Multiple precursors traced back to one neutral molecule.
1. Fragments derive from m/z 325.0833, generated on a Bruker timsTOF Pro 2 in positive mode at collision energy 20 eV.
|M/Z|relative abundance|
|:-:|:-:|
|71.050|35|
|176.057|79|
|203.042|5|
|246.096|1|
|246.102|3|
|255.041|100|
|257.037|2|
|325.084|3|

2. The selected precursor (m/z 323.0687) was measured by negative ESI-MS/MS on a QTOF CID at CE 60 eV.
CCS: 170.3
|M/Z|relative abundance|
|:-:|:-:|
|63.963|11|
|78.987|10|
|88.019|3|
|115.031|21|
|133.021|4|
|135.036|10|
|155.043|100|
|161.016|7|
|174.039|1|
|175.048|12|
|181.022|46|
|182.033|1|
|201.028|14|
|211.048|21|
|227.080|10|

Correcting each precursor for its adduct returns 324.0760 from 325.0833 as [M+H]+, 324.0760 from 323.0687 as [M-H]-.
1. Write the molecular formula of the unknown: C12H15F3N2O3S
2. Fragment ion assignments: from the [M+H]+ precursor, 255.041 C8H10F3N2O2S+; 203.042 C8H6F3N2O+; 71.050 C4H7O+
3. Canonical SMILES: CC(C)C(=O)Nc1cc(C(F)(F)F)ccc1NS(C)(=O)=O
